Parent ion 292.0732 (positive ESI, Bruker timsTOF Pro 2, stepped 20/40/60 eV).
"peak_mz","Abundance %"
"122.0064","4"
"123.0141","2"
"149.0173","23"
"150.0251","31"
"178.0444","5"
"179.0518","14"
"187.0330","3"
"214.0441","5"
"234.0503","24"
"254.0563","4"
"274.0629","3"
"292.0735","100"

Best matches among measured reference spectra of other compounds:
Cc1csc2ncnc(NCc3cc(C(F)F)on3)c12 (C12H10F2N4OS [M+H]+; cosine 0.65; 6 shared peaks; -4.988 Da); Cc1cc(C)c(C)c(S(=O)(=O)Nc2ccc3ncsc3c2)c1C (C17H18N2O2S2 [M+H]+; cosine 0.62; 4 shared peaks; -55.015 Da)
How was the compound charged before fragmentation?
[M+H]+
From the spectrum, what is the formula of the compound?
C11H12F3N3OS
What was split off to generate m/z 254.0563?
FH3O
Compound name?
1,1,1-trifluoro-2-methyl-3-({5-methylthieno[2,3-d]pyrimidin-4-yl}amino)propan-2-ol
What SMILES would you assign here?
c12c(C)csc1ncnc2NCC(C)(O)C(F)(F)F
